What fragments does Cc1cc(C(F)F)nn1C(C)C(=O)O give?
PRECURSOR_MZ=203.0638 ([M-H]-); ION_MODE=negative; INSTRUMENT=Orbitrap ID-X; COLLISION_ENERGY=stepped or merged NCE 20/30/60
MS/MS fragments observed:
50.0031 (128), 111.0361 (487), 119.0613 (33), 131.0423 (999), 139.0674 (263), 159.0735 (340), 203.0633 (148)
